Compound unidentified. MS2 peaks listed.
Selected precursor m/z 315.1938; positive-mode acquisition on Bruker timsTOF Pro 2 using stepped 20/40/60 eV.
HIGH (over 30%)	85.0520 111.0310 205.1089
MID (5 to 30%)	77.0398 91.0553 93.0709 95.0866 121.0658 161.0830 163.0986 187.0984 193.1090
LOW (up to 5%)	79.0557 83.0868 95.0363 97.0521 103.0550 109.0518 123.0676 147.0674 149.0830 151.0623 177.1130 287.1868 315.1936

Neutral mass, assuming [M+H]+: 315.1938 - 1.0073 = 314.1865 Da.
22 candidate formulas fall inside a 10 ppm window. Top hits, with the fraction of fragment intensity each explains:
C13H23FN6O2 -0.4 ppm, 65%
C16H22N6O +3.2 ppm, 100%
C15H26N2O5 +7.5 ppm, 98%
The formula C16H22N6O best accounts for the observed fragments, at +3.2 ppm and RDBE 9.
The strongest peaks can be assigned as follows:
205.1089 C10H13N4O+, loss of C6H10N2
187.0984 C10H11N4+, loss of C6H12N2O
161.0830 C8H9N4+, loss of C8H14N2O
121.0658 C8H9O+, loss of C8H14N6
111.0310 C3H3N4O+, loss of C13H20N2
93.0709 C7H9+, loss of C9H14N6O
91.0553 C7H7+, loss of C9H16N6O
85.0520 C2H5N4+, loss of C14H18N2O
77.0398 C6H5+, loss of C10H18N6O
Verdict: C#CCCC1(CCC(=O)Nc2ncn(C3CCCCC3)n2)N=N1 (formula C16H22N6O).
